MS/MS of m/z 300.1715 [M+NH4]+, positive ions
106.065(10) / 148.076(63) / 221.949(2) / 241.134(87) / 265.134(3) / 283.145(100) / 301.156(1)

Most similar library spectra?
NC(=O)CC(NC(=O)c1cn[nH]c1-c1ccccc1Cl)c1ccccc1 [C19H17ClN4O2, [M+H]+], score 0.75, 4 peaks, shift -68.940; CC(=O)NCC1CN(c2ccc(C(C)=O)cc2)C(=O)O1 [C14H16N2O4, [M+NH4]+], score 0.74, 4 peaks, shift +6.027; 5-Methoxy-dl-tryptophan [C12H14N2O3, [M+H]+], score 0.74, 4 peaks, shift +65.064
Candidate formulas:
C8H20FN6O2P (+2.6 ppm), C15H23O3P (-2.9 ppm), C17H18N2O2 (+3.0 ppm), C7H19FN8OS (-3.5 ppm); 11 CHNOPSFCl formulas within 5 ppm
From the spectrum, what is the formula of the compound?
C17H18N2O2
Main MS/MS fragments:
283.145 C17H19N2O2+; 265.134 C17H17N2O+; 241.134 C15H17N2O+; 148.076 C9H10NO+; 106.065 C7H8N+
Name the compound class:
Benzenoids > Benzene and substituted derivatives > Diphenylmethanes
Structure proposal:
CC(=O)Nc1ccc(Cc2ccc(NC(C)=O)cc2)cc1
Putative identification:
4',4''-Methylenebis(acetanilide)
MS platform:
Orbitrap ID-X
Energy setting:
NCE 15
